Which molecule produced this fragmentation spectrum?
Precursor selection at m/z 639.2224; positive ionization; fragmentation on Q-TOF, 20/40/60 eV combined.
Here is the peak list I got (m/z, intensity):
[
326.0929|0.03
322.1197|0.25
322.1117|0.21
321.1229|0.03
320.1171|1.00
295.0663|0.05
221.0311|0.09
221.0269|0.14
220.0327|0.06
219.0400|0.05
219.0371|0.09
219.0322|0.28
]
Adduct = [2M+H]+
Formula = C16H18ClN3O2
Groups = amide; benzene ring; morpholine; pyrazole; aryl chloride
Smiles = Cc1c(C(=O)N2CCOCC2C)cnn1-c1ccc(Cl)cc1
Name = 4-[1-(4-chlorophenyl)-5-methyl-1H-pyrazole-4-carbonyl]-3-methylmorpholine
